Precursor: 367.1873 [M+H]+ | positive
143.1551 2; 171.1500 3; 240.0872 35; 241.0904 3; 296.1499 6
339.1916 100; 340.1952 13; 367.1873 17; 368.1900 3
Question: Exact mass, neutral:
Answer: 366.1789
Question: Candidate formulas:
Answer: C16H28F2N2O3S (+3.1 ppm), C12H27FN8S2 (+4.4 ppm), C20H31O2PS (+4.9 ppm); 59 CHNOPSFCl formulas within 10 ppm
Question: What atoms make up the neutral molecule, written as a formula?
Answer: C16H28F2N2O3S
Question: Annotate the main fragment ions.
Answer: 339.1916 C15H29F2N2O2S+, 296.1499 C13H24F2NO2S+, 240.0872 C9H16F2NO2S+
Question: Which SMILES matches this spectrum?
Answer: CC(C)CC1C(=O)NCCCN1S(=O)(=O)CC1CCCCC1(F)F
Question: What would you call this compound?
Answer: 4-[(2,2-difluorocyclohexyl)methanesulfonyl]-3-(2-methylpropyl)-1,4-diazepan-2-one
Question: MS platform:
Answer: Bruker timsTOF Pro 2
Question: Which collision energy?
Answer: 20 eV
Question: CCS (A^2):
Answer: 181.6
